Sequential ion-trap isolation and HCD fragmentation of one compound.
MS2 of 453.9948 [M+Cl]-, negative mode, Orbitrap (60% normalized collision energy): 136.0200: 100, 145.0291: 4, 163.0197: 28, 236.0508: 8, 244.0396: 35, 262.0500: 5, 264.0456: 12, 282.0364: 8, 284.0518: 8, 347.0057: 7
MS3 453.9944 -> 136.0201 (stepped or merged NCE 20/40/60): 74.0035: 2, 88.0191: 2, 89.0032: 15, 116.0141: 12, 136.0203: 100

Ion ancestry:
C17H10ClF5NO4S- -(C10H7ClF4O3S)-> C7H3FNO-
Formula: C17H10F5NO4S
Class: Organooxygen compounds / Ethers
Smiles: N#Cc1cc(F)cc(Oc2ccc(S(=O)(=O)C(F)F)c3c2CC(F)(F)C3O)c1
Name: (Rac)-PT2399
